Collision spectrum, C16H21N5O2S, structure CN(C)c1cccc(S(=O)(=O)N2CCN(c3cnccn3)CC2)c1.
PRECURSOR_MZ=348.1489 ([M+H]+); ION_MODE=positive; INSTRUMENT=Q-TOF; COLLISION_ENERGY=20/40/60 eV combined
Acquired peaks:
68.050:12[C4H6N+]  96.056:42[C4H6N3+]  120.056:6[C6H6N3+]
120.081:18[C8H10N+]  122.072:9[C6H8N3+]  123.079:5
163.098:14[C8H11N4+]  348.150:100[C16H22N5O2S+]
